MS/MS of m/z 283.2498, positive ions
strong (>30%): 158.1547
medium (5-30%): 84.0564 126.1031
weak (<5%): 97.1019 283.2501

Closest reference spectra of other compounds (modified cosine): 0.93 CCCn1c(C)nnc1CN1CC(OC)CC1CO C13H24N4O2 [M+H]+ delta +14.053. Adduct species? [M+H]+. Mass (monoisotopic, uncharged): 282.2420. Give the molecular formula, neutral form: C15H30N4O. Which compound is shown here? 4,4-dimethyl-2-{methyl[(5-methyl-4-propyl-4H-1,2,4-triazol-3-yl)methyl]amino}pentan-1-ol. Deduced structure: CCCn1c(C)nnc1CN(C)C(CO)CC(C)(C)C. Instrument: Bruker timsTOF Pro 2. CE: 20/40/60 eV combined. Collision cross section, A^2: 172.7.
